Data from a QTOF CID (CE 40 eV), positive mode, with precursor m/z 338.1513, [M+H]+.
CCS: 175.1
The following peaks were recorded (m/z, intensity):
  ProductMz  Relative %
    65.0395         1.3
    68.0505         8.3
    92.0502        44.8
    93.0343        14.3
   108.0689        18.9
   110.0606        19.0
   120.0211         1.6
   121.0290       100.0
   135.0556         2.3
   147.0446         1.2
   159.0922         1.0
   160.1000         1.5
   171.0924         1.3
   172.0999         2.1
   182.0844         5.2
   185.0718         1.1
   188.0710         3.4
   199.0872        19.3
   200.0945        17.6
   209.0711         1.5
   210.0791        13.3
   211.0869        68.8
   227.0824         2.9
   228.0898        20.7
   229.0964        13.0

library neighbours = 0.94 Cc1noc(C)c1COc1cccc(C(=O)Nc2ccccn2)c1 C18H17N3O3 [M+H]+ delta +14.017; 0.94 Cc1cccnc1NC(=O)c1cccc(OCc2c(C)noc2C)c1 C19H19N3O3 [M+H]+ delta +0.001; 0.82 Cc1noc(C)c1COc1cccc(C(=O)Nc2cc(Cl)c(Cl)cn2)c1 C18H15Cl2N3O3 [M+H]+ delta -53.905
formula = C19H19N3O3
fragments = 228.0898 C13H12N2O2+, 211.0869 C13H11N2O+, 199.0872 C12H11N2O+, 121.0290 C7H5O2+, 92.0502 C6H6N+
smiles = Cc1ccc(NC(=O)c2cccc(OCc3c(C)noc3C)c2)nc1
